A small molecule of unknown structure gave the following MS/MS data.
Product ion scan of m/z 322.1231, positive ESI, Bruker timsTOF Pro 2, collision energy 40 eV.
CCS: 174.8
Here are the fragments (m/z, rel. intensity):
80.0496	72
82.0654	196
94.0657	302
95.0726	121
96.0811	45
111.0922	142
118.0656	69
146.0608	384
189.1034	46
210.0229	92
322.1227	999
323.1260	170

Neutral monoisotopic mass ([M+H]+): 322.1231 - 1.0073 = 321.1158 Da
formula_candidates=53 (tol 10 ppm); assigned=C15H19N3O3S; error=+3.5 ppm; rdbe=8
Fragment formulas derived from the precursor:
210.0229 C9H8NO3S+, loss of C6H12N2
146.0608 C9H8NO+, loss of C6H12N2O2S
118.0656 C8H8N+, loss of C7H12N2O3S
111.0922 C6H11N2+, loss of C9H9NO3S
94.0657 C6H8N+, loss of C9H12N2O3S
82.0654 C5H8N+, loss of C10H12N2O3S
80.0496 C5H6N+, loss of C10H14N2O3S
Bond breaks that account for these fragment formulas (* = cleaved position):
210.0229 *S(=O)(=O)c1ccc2c(c1)C(=O)NCC2
146.0608 *c1ccc2c(c1)C(=O)NCC2
111.0922 *N1CC2CNCC2C1
94.0657 *CC1CNCC1C*
Final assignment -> 7-[(3aR,6aS)-octahydropyrrolo[3,4-c]pyrrole-2-sulfonyl]-1,2,3,4-tetrahydroisoquinolin-1-one, C15H19N3O3S, O=C1NCCc2ccc(S(=O)(=O)N3CC4CNCC4C3)cc21
